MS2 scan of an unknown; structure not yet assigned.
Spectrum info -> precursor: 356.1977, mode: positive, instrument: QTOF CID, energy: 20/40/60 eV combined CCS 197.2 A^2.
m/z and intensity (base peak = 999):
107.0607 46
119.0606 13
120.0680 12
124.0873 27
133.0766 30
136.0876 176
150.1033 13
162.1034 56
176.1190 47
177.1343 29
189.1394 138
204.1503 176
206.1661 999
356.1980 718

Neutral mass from [M+H]+: 356.1977 - 1.0073 = 355.1904 Da.
Of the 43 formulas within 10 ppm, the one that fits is C20H25N3O3 (+2.3 ppm, RDBE 10).
Assigned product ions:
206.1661 C12H20N3+, loss of C8H6O3
204.1503 C12H18N3+, loss of C8H8O3
189.1394 C12H17N2+, loss of C8H9NO3
176.1190 C10H14N3+, loss of C10H12O3
162.1034 C9H12N3+, loss of C11H14O3
136.0876 C7H10N3+, loss of C13H16O3
107.0607 C6H7N2+, loss of C14H19NO3
ID: COc1ccc(O)c(C(=O)NCc2ccc(N3CCC(C)CC3)nc2)c1  FORMULA: C20H25N3O3
